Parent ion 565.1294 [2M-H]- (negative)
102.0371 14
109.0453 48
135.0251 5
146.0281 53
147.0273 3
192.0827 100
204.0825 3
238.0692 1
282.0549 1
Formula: C13H14FNO3S
Rdbe: 7
Smiles: O=C(Cc1ccc(F)cc1)NC1(C(=O)O)CCSC1
Instrument: Bruker timsTOF Pro 2
Collision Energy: 60 eV
Ccs: 242.2
